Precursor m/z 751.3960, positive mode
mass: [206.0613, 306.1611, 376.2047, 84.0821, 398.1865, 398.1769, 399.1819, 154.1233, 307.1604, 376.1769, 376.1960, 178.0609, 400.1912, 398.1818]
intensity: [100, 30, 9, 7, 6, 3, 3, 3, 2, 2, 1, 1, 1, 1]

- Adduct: [2M+H]+
- Neutral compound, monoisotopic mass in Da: 375.1947
- From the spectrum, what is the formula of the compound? C23H25N3O2
- Can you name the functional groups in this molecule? amide, nitrile, benzene ring, piperidine
- Resolved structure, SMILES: CC(C)C(=O)N1CCC(NC(=O)c2ccccc2-c2ccccc2C#N)CC1
- Which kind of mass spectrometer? Bruker timsTOF Pro 2
- Collision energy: 60 eV
- CCS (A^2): 267.6
